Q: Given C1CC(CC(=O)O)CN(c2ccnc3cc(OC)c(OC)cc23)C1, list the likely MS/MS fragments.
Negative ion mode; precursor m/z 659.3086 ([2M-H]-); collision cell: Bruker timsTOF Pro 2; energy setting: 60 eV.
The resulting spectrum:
(188.0721,11.9)
(201.0671,19.3)
(255.1144,4.7)
(285.1605,46.0)
(297.1246,13.5)
(329.1502,100.0)
CCS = 241.9
